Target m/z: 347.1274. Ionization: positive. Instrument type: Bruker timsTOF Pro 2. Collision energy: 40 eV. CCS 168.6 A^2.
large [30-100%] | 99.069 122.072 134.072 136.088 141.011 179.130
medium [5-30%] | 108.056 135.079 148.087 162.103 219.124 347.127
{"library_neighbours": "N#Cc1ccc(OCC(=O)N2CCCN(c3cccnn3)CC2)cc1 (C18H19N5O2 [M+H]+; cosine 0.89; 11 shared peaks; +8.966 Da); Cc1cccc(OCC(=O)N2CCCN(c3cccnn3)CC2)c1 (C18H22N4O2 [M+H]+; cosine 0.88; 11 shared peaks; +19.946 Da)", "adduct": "[M+H]+", "candidate_formulas": "C17H19ClN4O2 (+1.4 ppm), C11H24Cl2N4O4 (+7.7 ppm), C14H20ClF5N2 (-9.8 ppm); 88 CHNOPSFCl formulas within 10 ppm", "formula": "C17H19ClN4O2", "fragments": "179.130 C9H15N4+; 162.103 C9H12N3+; 148.087 C8H10N3+; 141.011 C7H6ClO+; 136.088 C7H10N3+; 134.072 C7H8N3+; 122.072 C6H8N3+; 108.056 C5H6N3+", "name": "2-(3-chlorophenoxy)-1-[4-(pyridazin-3-yl)-1,4-diazepan-1-yl]ethan-1-one", "smiles": "O=C(COc1cccc(Cl)c1)N1CCCN(c2cccnn2)CC1"}
